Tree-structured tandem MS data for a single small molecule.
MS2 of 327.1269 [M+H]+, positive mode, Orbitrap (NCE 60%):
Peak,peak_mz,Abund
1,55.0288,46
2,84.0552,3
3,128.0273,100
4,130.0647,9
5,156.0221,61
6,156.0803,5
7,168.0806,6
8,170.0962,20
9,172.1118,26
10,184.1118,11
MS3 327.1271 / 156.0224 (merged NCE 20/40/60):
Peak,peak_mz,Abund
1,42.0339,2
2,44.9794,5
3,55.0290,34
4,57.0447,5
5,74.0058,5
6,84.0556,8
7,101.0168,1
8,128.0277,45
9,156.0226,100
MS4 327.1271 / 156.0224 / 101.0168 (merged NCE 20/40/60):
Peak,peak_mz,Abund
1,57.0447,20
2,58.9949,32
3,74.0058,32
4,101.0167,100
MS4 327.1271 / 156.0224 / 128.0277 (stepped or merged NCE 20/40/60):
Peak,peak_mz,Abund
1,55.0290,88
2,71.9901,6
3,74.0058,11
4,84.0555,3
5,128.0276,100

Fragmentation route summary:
C17H19N4OS+, minus C12H13N gives C5H6N3OS+, minus C2HNO gives C3H5N2S+
C17H19N4OS+, minus C12H13N gives C5H6N3OS+, minus CO gives C4H6N3S+
Q: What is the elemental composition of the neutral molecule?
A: C17H18N4OS
Q: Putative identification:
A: 9-{[(4-methyl-4H-1,2,4-triazol-3-yl)sulfanyl]acetyl}-2,3,4,9-tetrahydro-1H-carbazole
Q: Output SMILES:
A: Cn1cnnc1SCC(=O)n1c2c(c3ccccc31)CCCC2
